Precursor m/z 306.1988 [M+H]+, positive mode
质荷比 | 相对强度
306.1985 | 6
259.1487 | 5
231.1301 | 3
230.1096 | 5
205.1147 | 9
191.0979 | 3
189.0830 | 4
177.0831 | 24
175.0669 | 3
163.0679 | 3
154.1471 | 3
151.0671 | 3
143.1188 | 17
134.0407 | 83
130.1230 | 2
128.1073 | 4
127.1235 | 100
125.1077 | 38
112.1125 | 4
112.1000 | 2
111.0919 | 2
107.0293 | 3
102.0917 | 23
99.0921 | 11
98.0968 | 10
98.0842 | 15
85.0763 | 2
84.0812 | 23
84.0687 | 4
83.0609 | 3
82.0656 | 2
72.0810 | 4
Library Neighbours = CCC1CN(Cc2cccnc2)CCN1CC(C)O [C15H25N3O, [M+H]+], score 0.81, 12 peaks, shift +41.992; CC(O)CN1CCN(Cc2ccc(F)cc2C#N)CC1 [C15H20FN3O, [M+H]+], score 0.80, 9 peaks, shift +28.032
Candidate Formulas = C16H29ClFNO (-2.1 ppm), C17H24FN3O (+3.9 ppm), C7H22F3N9O (+5.2 ppm), C16H32ClNS (-9.4 ppm); 14 CHNOPSFCl formulas within 10 ppm
Formula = C17H24FN3O
Precursor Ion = C17H25FN3O+
Fragments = 177.0831 C10H10FN2+, 143.1188 C7H15N2O+, 134.0407 C8H5FN+, 127.1235 C7H15N2+, 125.1077 C7H13N2+, 102.0917 C5H12NO+, 98.0842 C5H10N2+, 84.0812 C5H10N+
Smiles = CCC1CN(Cc2ccc(F)cc2C#N)CCN1CC(C)O
Instrument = Bruker timsTOF Pro 2
Collision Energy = 40 eV
